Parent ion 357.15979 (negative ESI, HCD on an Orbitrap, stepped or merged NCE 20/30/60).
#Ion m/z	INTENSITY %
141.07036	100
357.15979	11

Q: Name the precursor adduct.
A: [M-H]-
Q: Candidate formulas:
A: C18H23ClN6 (-0.6 ppm), C15H32ClO5P (-1.5 ppm), C23H22N2O2 (-3.0 ppm), C15H29ClF2N2OS (+3.8 ppm), C17H27ClF4O (-4.4 ppm); 32 CHNOPSFCl formulas within 5 ppm
Q: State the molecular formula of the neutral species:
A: C23H22N2O2
Q: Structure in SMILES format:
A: O=C(Cc1cccc2ccccc12)Nc1cccc(N2CCCCC2=O)c1
